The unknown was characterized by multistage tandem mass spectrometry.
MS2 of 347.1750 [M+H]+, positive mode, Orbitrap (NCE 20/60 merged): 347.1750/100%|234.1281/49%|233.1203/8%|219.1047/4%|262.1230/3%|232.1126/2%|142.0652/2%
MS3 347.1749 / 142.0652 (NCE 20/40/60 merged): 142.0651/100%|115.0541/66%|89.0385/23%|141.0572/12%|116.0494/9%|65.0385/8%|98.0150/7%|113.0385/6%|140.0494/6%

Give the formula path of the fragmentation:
C22H23N2O2+, minus C12H15NO2 gives C10H8N+
formula: C22H22N2O2
smiles: Cc1ccc(-c2cc(C(=O)N3CCOCC3)c3cccc(C)c3n2)cc1
